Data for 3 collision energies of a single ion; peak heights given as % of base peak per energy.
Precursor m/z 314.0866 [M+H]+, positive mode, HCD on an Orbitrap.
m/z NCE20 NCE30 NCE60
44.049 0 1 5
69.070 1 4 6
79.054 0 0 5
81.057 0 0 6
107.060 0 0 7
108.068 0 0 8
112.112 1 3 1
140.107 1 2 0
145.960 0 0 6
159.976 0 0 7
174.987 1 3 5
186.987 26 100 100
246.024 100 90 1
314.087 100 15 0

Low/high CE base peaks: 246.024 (C8H13BrN3O+) / 186.987 (C6H8BrN2+).
Fragments: 246.024 C8H13BrN3O+, 186.987 C6H8BrN2+
Formula: C13H20BrN3O
Smiles: Cc1nn(CC(=O)N(C)C2CCCC2)c(C)c1Br
